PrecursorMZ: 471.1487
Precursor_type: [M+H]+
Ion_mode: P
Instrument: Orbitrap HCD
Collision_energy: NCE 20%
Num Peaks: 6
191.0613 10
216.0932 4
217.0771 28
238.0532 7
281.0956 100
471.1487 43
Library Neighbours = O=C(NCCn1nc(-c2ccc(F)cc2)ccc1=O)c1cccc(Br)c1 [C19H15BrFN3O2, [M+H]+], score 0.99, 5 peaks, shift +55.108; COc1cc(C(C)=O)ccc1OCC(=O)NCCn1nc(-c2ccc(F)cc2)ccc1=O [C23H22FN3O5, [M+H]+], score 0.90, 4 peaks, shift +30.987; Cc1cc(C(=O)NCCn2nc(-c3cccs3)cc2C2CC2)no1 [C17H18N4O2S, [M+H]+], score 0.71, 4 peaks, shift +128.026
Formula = C23H23FN4O4S
Groups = amide, sulfonamide, benzene ring, pyrrolidine, aryl fluoride
Smiles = O=C(NCCn1nc(-c2ccc(F)cc2)ccc1=O)c1ccc(S(=O)(=O)N2CCCC2)cc1
